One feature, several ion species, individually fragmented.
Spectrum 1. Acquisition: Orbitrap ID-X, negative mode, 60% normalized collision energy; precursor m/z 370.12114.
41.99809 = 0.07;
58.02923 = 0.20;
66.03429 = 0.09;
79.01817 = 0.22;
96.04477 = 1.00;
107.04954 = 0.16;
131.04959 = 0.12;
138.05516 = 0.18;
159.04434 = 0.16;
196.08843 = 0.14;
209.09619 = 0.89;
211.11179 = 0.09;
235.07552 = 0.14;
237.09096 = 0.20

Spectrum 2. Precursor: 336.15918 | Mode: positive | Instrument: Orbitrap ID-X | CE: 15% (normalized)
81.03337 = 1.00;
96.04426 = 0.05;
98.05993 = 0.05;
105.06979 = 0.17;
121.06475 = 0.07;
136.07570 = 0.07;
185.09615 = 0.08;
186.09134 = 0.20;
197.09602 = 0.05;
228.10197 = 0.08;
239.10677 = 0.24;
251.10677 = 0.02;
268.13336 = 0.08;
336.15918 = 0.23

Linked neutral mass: 335.1517 from 370.12114 as [M+Cl]-; 335.1519 from 336.15918 as [M+H]+
- Candidate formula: C21H21NO3
- Assign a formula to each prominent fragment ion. from the [M+H]+ precursor, 268.13336 C17H18NO2+, 239.10677 C16H15O2+, 185.09615 C13H13O+, 105.06979 C8H9+, 81.03337 C5H5O+
- Molecular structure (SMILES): Cc1ccc(O)c(C(CC(=O)NCc2ccco2)c2ccccc2)c1
